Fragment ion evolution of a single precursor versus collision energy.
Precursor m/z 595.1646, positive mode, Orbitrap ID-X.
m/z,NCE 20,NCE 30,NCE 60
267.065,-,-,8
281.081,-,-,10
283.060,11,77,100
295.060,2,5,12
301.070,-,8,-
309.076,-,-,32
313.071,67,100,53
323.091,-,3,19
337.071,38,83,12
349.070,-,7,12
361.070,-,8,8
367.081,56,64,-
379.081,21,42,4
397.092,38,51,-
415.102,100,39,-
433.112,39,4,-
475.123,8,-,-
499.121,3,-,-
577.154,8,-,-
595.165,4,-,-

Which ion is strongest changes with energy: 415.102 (C21H19O9+) at the low end, 283.060 (C16H11O5+) at the high end.
adduct: [M+H]+
fragments: 433.112 C21H21O10+, 415.102 C21H19O9+, 397.092 C21H17O8+, 379.081 C21H15O7+, 367.081 C20H15O7+, 349.070 C20H13O6+, 337.071 C19H13O6+, 313.071 C17H13O6+
formula: C27H30O15
class: Phenylpropanoids and polyketides / Flavonoids
np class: Shikimates and Phenylpropanoids / Flavonoids / Flavones
name: Saponarin
smiles: O=c1cc(-c2ccc(O)cc2)oc2cc(OC3OC(CO)C(O)C(O)C3O)c(C3OC(CO)C(O)C(O)C3O)c(O)c12
